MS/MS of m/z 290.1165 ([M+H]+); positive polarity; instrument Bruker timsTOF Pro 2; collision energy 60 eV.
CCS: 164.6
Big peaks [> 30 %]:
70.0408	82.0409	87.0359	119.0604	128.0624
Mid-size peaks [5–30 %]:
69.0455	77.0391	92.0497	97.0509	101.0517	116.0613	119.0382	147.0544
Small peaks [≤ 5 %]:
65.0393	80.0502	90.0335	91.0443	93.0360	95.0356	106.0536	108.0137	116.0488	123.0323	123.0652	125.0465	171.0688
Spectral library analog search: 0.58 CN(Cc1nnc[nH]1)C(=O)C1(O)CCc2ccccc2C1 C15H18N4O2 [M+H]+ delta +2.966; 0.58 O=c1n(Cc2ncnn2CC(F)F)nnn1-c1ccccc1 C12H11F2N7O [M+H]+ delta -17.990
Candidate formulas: C9H21FNO6P (+0.6 ppm), C9H21F2N3OS2 (-0.6 ppm), C12H12FN7O (+1.7 ppm), C8H17F2N3O6 (+2.4 ppm), C10H17FN5O2P (-4.0 ppm); 34 CHNOPSFCl formulas within 10 ppm
What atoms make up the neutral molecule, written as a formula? C12H12FN7O
Diagnostic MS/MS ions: 77.0391 = phenyl
Substructures: benzene ring
What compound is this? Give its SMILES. O=c1n(Cc2ncnn2CCF)nnn1-c1ccccc1
Identify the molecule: 1-{[1-(2-fluoroethyl)-1H-1,2,4-triazol-5-yl]methyl}-4-phenyl-4,5-dihydro-1H-1,2,3,4-tetrazol-5-one
